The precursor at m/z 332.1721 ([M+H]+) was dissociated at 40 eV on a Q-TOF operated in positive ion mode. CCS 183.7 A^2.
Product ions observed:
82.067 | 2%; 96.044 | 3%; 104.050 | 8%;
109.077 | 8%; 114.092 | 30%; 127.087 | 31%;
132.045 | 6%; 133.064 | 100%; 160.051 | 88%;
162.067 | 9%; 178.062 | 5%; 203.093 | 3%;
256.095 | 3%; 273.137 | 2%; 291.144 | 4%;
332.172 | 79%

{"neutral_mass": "331.1644", "precursor_ion": "C16H22N5O3+", "fragments": "160.051 C8H6N3O+; 127.087 C6H11N2O+; 114.092 C6H12NO+", "formula": "C16H21N5O3", "rdbe": "9", "groups": "amide, methoxy, benzene ring, pyrrolidine", "smiles": "CNC(=O)C1(COC)CCCN1C(=O)c1ccc2nnn(C)c2c1", "name": "2-(methoxymethyl)-N-methyl-1-(1-methyl-1H-1,2,3-benzotriazole-6-carbonyl)pyrrolidine-2-carboxamide"}
